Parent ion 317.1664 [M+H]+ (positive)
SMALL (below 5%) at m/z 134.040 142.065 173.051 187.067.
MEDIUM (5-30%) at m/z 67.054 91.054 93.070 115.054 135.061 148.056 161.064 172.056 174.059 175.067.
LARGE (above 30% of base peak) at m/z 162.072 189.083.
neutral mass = 316.1587
formula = C18H21FN2O2
fragments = 189.083 C11H10FN2+, 175.067 C10H8FN2+, 174.059 C10H7FN2+, 172.056 C11H7FN+, 135.061 C9H8F+, 93.070 C7H9+, 91.054 C7H7+, 67.054 C5H7+
diagnostic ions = 91.054 = benzyl/tropylium
rdbe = 9
smiles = C(C(O)C1CCC(O)CC1)C1c2c(F)cccc2-c2cncn21
instrument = Orbitrap ID-X
collision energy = NCE 60
